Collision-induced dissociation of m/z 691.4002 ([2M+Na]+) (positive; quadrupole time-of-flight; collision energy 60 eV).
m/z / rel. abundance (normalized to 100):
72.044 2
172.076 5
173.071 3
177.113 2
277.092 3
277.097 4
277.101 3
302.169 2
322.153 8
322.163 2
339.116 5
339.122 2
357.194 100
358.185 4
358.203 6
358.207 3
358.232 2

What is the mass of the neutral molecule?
334.2057
Q: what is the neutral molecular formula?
C19H27FN2O2
Q: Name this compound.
1-[cyclopentyl(2-fluorophenyl)methyl]-3-methyl-3-[(oxolan-3-yl)methyl]urea
Identify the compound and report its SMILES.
CN(CC1CCOC1)C(=O)NC(c1ccccc1F)C1CCCC1
